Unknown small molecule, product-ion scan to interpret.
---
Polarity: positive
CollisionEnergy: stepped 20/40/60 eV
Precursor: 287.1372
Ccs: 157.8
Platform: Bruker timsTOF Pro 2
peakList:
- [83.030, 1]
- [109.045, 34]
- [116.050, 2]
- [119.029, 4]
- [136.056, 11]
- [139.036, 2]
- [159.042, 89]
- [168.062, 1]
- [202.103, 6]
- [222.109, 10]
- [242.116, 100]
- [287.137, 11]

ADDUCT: [M+H]+
NEUTRAL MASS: 286.1293
PRECURSOR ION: C14H18F3N2O+
FRAGMENTS: 242.116 C13H15F3N+, 222.109 C13H14F2N+, 159.042 C8H6F3+, 136.056 C8H7FN+, 109.045 C7H6F+
NEUTRAL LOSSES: CH3NO (formamide (or NH3 + CO)) to 242.116
FORMULA: C14H17F3N2O
RDBE: 6
GROUPS: amide, secondary amine, benzene ring, trifluoromethyl
NAME: 1-({[2-(trifluoromethyl)phenyl]methyl}amino)cyclopentane-1-carboxamide
SMILES: NC(=O)C1(NCc2ccccc2C(F)(F)F)CCCC1
